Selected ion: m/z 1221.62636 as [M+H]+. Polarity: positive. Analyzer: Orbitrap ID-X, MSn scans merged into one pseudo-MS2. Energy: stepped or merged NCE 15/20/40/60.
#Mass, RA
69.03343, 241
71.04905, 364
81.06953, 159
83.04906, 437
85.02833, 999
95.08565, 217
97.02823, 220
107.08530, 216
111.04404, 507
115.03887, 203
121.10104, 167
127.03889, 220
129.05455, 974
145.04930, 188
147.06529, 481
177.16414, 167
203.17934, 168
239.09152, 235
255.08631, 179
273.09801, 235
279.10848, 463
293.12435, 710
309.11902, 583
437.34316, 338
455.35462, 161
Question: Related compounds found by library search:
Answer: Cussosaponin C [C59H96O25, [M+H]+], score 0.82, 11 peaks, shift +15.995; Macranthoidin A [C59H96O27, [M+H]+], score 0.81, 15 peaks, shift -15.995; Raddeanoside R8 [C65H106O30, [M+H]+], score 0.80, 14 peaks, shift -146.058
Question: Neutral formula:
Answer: C59H96O26
Question: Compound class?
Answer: Terpene glycosides
Question: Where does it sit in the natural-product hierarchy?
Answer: Terpenoids / Triterpenoids / Lupane triterpenoids
Question: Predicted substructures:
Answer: ester; alcohol; glycoside; steroid-type tetracycle
Question: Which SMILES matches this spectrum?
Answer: C=C(C)C1CCC2(C(=O)OC3OC(COC4OC(CO)C(OC5OC(C)C(O)C(O)C5O)C(O)C4O)C(O)C(O)C3O)CCC3(C)C(CCC4C5(C)CCC(OC6OCC(O)C(O)C6OC6OC(C)C(O)C(O)C6O)C(C)(CO)C5CCC43C)C12
Question: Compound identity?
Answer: Anemoside B4
